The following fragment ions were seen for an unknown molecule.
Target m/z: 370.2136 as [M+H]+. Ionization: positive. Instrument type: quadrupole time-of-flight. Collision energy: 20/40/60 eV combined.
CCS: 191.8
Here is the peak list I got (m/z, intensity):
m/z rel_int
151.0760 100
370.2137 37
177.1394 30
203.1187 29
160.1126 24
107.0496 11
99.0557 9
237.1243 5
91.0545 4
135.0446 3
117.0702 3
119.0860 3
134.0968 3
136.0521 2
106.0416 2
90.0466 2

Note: [M+H]+ assumed; M = 370.2136 - 1.0073 = 369.2063 Da.
Filtering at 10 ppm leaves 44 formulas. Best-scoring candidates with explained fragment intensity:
C18H28FN3O4 -0.2 ppm, 100%
C21H27N3O3 +2.9 ppm, 100%
C15H28N7O2P +5.7 ppm, 98%
C18H31N3O3S -6.2 ppm, 100%
Result: C21H27N3O3 (+2.9 ppm, RDBE 10). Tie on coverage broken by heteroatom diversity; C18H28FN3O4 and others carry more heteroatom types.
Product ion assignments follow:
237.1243 C12H17N2O3+, loss of C9H11N
203.1187 C12H15N2O+, loss of C9H13NO2
177.1394 C11H17N2+, loss of C10H11NO3
160.1126 C11H14N+, loss of C10H14N2O3
151.0760 C9H11O2+, loss of C12H17N3O
135.0446 C8H7O2+, loss of C13H21N3O
107.0496 C7H7O+, loss of C14H21N3O2; hydroxybenzyl
99.0557 C4H7N2O+, loss of C17H21NO2
91.0545 C7H7+, loss of C14H21N3O3; benzyl/tropylium
Fragment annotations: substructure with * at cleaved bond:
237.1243 *CCNC(=O)NCc1ccc(OC)c(OC)c1
203.1187 *C(=O)NCCN1CCc2ccccc2C1
177.1394 *NCCN1CCc2ccccc2C1
160.1126 *CCN1CCc2ccccc2C1
Spectrum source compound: N1(CCNC(=O)NCc2ccc(OC)c(OC)c2)CCc2ccccc2C1, C21H27N3O3.
